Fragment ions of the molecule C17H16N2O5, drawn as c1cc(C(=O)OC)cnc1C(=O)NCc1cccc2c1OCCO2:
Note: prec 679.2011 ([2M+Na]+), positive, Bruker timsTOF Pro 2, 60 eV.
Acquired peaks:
msms <- data.frame(peak_mz = c(105.035, 118.086, 121.077, 149.060, 150.024, 185.072, 351.095),
  RelativeIntensity = c(2, 2, 2, 9, 3, 2, 100),
  ann = c("C7H5O+", NA, "C7H9N2+", NA, NA, NA, NA))
CCS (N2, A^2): 254.4
